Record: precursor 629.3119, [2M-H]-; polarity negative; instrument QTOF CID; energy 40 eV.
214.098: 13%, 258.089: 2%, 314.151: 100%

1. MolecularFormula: C17H21N3O3
2. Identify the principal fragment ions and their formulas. 314.151 C17H20N3O3-; 214.098 C12H12N3O-
3. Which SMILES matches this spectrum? Cc1cc(C(=O)NCc2cccc(C(=O)O)c2)nn1C(C)(C)C
